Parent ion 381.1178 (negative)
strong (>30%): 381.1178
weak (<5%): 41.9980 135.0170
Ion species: [M-H]-
Enter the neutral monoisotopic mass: 382.1253
Candidate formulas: C13H22F4O8 (0.0 ppm), C10H25F2N4O5PS (-0.2 ppm), C17H17F3N4O3 (-0.5 ppm); 72 CHNOPSFCl formulas within 5 ppm
What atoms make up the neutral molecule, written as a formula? C17H17F3N4O3
In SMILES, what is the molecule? Cc1c(NC(=O)c2cc(C(F)(F)F)[nH]n2)cccc1C(=O)N1CCOCC1
Which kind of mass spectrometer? Orbitrap ID-X
CE: 20% (normalized)
